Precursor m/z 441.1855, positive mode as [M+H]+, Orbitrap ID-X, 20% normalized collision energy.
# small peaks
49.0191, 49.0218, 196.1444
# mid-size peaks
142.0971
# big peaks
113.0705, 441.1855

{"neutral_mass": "440.1779", "candidate_formulas": "C15H28F4N2O8 (+0.1 ppm), C20H35F2O2PS2 (-0.4 ppm), C18H34Cl2N4O2S (+0.6 ppm), C24H26ClFN4O (+0.7 ppm), C13H29Cl2F3N8O (-2.6 ppm); 102 CHNOPSFCl formulas within 5 ppm", "formula": "C24H26ClFN4O", "fragments": "142.0971 C6H12N3O+; 113.0705 C5H9N2O+", "rdbe": "13", "groups": "tertiary amine; urea; benzene ring; indole; piperidine; aryl fluoride; aryl chloride", "smiles": "O=C1NCCN1CCN1CCC(c2cn(-c3ccc(F)cc3)c3ccc(Cl)cc23)CC1", "name": "Sertindole"}
